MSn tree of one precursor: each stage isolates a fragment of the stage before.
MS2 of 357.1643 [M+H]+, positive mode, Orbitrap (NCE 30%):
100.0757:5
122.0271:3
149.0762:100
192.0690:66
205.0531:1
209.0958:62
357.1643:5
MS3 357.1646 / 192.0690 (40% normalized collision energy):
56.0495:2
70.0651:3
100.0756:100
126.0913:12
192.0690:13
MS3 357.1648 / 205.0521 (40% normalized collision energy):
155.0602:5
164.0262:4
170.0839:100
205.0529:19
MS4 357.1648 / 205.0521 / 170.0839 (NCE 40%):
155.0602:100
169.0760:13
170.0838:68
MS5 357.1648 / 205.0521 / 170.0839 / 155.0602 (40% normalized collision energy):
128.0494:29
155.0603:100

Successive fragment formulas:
C17H26FN2O3S+, minus C10H12FN gives C7H14NO3S+
FORMULA: C17H25FN2O3S
SMILES: O=S(=O)(CCCN1CCOCC1)NC1CCCc2ccc(F)cc21
